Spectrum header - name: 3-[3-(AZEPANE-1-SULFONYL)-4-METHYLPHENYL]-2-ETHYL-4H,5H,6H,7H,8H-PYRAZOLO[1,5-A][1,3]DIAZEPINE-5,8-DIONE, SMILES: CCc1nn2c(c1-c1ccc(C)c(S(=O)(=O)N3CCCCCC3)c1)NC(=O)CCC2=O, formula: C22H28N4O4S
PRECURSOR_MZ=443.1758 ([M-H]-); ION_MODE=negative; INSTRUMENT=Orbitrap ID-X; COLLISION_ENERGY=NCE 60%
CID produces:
64.9696 28 HO2S-
134.0602 28
162.0583 26
168.0593 30
199.1102 43
226.0975 33 C13H12N3O-
236.1176 19
237.1257 29
252.1129 20
264.0799 42
281.1159 47
361.1692 100 C18H25N4O2S-
